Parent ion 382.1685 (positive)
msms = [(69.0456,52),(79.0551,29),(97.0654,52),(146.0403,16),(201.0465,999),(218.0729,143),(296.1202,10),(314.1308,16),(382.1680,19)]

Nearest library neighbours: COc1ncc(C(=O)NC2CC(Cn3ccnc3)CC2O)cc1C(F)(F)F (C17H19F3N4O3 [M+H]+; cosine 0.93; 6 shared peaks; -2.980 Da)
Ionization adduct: [M+H]+
Candidate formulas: C14H26Cl2FN7 (+0.4 ppm), C20H20FN5O2 (+2.9 ppm), C16H23N5O6 (-9.5 ppm); 79 CHNOPSFCl formulas within 10 ppm
Chemical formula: C20H20FN5O2
Which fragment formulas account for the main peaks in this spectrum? 218.0729 C11H9FN3O+, 201.0465 C11H6FN2O+, 97.0654 C6H9O+, 69.0456 C3H5N2+
Proposed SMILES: O=C(NC1CC(Cn2ccnc2)CC1O)c1ccc(-c2cncnc2)cc1F
Instrument: Bruker timsTOF Pro 2
CE: 40 eV
Collision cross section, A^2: 201.3
